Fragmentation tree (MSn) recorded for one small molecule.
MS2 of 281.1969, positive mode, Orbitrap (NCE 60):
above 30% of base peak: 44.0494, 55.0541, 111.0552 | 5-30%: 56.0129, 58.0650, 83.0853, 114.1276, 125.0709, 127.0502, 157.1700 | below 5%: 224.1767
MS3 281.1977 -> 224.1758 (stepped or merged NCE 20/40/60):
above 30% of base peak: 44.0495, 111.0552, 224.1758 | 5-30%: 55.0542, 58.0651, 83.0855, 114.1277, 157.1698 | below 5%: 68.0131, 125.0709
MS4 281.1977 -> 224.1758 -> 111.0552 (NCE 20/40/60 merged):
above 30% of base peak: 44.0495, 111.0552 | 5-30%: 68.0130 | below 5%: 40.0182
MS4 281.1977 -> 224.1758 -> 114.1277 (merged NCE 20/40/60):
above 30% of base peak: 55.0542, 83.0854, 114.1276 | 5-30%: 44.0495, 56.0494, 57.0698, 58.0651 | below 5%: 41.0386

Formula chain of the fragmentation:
C14H25N4O2+ -(C2H3NO)-> C12H22N3O+ -(C7H15N)-> C5H7N2O+
C14H25N4O2+ -(C2H3NO)-> C12H22N3O+ -(C5H6N2O)-> C7H16N+
Q: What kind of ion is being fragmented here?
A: [M+H]+
Q: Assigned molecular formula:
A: C14H24N4O2
Q: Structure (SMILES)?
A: Cc1nonc1CC(=O)N1CCN(C)CC1CC(C)C
